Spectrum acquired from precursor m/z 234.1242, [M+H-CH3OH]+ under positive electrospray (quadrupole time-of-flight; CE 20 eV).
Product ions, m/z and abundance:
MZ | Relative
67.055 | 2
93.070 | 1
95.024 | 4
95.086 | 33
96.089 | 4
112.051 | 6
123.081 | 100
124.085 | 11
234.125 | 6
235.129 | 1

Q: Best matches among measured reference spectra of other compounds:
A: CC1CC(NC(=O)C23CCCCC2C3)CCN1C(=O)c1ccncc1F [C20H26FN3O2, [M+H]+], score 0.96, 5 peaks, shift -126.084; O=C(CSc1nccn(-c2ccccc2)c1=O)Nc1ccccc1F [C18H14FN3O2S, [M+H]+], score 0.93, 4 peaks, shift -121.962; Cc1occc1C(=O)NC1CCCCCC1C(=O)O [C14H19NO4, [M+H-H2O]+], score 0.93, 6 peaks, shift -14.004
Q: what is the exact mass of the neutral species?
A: 265.1426
Q: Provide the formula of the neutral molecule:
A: C13H19N3O3
Q: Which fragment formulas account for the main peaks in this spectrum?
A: 123.081 C8H11O+; 112.051 C4H6N3O+; 95.086 C7H11+; 95.024 C4H3N2O+
Q: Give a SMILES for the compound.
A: COC(=O)C1CCCCCC1NC(=O)c1cc[nH]n1
